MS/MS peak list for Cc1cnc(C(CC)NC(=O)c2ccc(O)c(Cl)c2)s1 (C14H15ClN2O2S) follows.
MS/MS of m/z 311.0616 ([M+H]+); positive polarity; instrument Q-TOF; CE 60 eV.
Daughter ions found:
99.0002		100
140.0534		64
154.9899		62
112.0221		62
126.9951		39
73.0113		22
155.0017		16
72.9848		12
85.0112		10
91.0186		9
100.0219		8
106.0656		3
107.0737		2
139.0472		2
